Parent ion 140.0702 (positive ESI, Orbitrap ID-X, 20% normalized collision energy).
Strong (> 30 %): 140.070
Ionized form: [M+H]+. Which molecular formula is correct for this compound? C7H9NO2.
